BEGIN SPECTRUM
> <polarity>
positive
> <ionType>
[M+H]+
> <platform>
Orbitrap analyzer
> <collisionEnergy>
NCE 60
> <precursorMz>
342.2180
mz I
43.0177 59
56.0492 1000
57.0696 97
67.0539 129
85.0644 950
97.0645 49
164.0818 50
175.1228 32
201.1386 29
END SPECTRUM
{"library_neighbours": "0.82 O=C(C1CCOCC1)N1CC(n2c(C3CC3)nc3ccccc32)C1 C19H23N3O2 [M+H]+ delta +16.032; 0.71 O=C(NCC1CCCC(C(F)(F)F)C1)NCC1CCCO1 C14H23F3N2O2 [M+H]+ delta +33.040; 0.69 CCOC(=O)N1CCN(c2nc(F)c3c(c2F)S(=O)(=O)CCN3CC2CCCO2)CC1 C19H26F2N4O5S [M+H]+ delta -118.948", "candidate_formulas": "C20H27N3O2 (+1.2 ppm), C15H30F3N3S (-1.6 ppm), C14H33Cl2N5 (-1.7 ppm), C10H25F2N9O2 (+2.3 ppm); 15 CHNOPSFCl formulas within 5 ppm", "formula": "C20H27N3O2", "precursor_ion": "C20H28N3O2+", "fragments": "85.0644 C5H9O+; 67.0539 C5H7+; 57.0696 C4H9+; 56.0492 C3H6N+; 43.0177 C2H3O+", "diagnostic_ions": "57.0696 = butyl cation", "groups": "amide, benzene ring, imidazole", "smiles": "c12ccccc1n(C1CN(C(=O)C3CCCCO3)C1)c(C(C)(C)C)n2"}
